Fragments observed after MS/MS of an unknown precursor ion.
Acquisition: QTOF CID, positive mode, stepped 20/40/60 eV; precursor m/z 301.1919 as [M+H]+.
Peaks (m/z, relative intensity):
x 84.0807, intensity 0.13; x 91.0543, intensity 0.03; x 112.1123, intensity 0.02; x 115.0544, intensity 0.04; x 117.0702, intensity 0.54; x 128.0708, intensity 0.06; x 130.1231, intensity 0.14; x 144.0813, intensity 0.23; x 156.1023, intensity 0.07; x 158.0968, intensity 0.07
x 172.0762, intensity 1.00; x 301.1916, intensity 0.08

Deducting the [M+H]+ adduct from the precursor gives 301.1919 - 1.0073 = 300.1846 Da.
Within 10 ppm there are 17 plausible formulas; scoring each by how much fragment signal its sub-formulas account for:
C10H26ClFN6O +1.9 ppm, 49%
C9H26FN6O2P +2.4 ppm, 68%
C18H24N2O2 +2.8 ppm, 100%
C13H25ClN6 +5.7 ppm, 51%
C18H24N2O2 (+2.8 ppm, RDBE 8) gives the best fit to the product ions.
Explained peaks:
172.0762 C11H10NO+, loss of C7H15NO
156.1023 C8H14NO2+, loss of C10H11N
144.0813 C10H10N+, loss of C8H15NO2
130.1231 C7H16NO+, loss of C11H9NO
84.0807 C5H10N+, loss of C13H15NO2; tetrahydropyridinium (piperidine type)
Assign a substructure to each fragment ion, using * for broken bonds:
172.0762 *C(=O)c1cc2c(C)cc(C)cc2[nH]1
156.1023 *C(=O)N1CCC(OCC)CC1
144.0813 *c1cc2c(C)cc(C)cc2[nH]1
130.1231 *N1CCC(OCC)CC1
Identified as CCOC1CCN(C(=O)c2cc3c(C)cc(C)cc3[nH]2)CC1 (molecular formula C18H24N2O2).
